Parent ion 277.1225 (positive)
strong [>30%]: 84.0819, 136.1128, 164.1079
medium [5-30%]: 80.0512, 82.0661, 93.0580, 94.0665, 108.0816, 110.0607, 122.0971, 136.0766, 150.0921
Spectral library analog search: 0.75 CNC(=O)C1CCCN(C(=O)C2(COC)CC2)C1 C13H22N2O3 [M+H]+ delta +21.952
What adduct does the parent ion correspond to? [M+H]+
Exact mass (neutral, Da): 276.1144
Chemical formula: C11H20N2O4S
What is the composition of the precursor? C11H21N2O4S+
Annotated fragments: 164.1079 C10H14NO+, 136.1128 C9H14N+, 136.0766 C8H10NO+, 110.0607 C6H8NO+, 108.0816 C7H10N+, 94.0665 C6H8N+, 84.0819 C5H10N+, 82.0661 C5H8N+
Diagnostic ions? 84.0819 = tetrahydropyridinium (piperidine type)
2D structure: OC1(C(=O)N2CCCC(S(=O)(=O)NC)C2)CCC1
Which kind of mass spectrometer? Bruker timsTOF Pro 2
Which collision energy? 60 eV
Collision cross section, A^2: 154.9
